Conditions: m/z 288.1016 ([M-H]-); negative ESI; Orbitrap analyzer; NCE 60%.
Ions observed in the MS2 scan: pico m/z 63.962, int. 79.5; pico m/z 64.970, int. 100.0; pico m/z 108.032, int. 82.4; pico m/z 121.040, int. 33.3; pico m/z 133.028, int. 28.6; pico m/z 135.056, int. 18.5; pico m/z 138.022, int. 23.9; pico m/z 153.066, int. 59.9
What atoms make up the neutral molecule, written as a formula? C11H19N3O4S
Structure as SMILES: N(CC)S(=O)(=O)c1cc(OC)ncc1NCCOC
